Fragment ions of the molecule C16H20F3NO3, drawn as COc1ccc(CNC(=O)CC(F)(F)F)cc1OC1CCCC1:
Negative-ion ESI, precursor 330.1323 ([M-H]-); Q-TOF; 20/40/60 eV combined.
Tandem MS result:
107.012 : 2%, 133.017 : 5%, 135.031 : 5%, 150.056 : 7% "C8H8NO2-", 178.051 : 79% "C9H8NO3-", 202.087 : 3% "C12H12NO2-", 203.087 : 3%, 218.119 : 100%, 246.114 : 87% "C14H16NO3-", 330.134 : 34% "C16H19F3NO3-"
Collision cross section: 177.6
